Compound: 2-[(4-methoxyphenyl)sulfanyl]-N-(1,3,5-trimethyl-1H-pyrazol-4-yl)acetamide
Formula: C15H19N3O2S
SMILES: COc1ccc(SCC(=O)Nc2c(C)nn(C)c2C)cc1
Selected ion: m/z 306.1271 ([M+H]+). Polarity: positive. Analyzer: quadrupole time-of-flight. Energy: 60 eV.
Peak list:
80.0500 145 C5H6N+
82.0654 132
83.0607 335
84.0681 241
94.0415 85
95.0607 143 C5H7N2+
97.0767 121 C5H9N2+
107.0609 419 C6H7N2+
109.0649 86 C7H9O+
109.0762 210 C6H9N2+
110.0757 313
111.0552 67
121.0766 158
124.0874 999 C6H10N3+
135.0557 69 C7H7N2O+
137.0066 62 C7H5OS+
137.0588 124
138.0136 59
139.0871 59
152.0824 836 C7H10N3O+
Ion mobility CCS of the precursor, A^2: 175.0
